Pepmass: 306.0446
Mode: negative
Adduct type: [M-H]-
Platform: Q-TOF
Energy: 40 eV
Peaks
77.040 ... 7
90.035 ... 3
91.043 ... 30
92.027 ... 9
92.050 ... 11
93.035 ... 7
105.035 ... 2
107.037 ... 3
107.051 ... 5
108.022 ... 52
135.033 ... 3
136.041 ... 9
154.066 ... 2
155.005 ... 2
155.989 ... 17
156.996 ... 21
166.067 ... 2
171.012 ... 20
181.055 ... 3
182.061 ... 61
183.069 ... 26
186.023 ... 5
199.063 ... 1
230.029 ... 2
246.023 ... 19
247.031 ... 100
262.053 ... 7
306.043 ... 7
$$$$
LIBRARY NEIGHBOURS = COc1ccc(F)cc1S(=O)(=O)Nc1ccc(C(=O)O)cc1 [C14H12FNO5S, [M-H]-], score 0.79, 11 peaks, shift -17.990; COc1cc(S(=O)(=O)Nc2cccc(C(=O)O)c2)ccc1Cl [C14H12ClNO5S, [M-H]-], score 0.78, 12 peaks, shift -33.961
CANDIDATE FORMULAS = C14H13NO5S (+1.4 ppm), C9H14ClN5O3S (+4.2 ppm), C7H16ClFN3O5P (+6.1 ppm); 63 CHNOPSFCl formulas within 10 ppm
FORMULA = C14H13NO5S
FRAGMENTS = 247.031 C12H9NO3S-; 156.996 C6H5O3S-; 91.043 C6H5N-
SMILES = COc1ccccc1S(=O)(=O)Nc1cccc(C(=O)O)c1
NAME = 3-(2-methoxybenzenesulfonamido)benzoic acid
